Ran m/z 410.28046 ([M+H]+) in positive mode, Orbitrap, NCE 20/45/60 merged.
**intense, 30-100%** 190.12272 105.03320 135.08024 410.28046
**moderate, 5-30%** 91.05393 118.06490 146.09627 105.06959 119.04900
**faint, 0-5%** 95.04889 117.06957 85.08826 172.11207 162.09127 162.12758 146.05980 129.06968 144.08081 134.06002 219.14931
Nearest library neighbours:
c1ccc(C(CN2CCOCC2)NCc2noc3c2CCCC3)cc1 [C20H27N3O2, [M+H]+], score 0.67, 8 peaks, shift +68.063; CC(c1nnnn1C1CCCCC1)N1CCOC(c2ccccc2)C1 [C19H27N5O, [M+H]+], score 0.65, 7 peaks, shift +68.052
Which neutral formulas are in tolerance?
C25H35N3O2 (+0.6 ppm), C18H35N9S (-1.0 ppm), C20H38F3N3S (-1.6 ppm), C19H41Cl2N5 (-1.8 ppm), C15H36FN9OS (-3.8 ppm); 17 CHNOPSFCl formulas within 5 ppm
Identify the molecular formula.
C25H35N3O2
Assigned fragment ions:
190.12272 C12H16NO+; 135.08024 C9H11O+; 118.06490 C8H8N+; 105.03320 C7H5O+; 91.05393 C7H7+
Elucidated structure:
CCN(CC)Cc1ccc(C(=O)N(CCc2ccccc2OC)C2CCNC2)cc1
